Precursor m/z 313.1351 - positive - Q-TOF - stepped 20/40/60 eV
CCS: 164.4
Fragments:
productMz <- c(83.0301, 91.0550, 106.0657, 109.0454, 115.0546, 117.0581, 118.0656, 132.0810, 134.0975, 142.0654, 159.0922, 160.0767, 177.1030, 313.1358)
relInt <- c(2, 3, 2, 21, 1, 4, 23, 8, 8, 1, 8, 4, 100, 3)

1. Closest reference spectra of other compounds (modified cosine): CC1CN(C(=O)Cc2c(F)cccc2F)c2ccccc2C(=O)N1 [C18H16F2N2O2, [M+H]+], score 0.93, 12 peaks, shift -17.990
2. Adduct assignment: [M+H]+
3. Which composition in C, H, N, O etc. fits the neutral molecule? C18H17FN2O2
4. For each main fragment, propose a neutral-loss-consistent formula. 159.0922 C10H11N2+, 118.0656 C8H8N+, 109.0454 C7H6F+
5. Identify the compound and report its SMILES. CC1CN(C(=O)Cc2ccc(F)cc2)c2ccccc2C(=O)N1
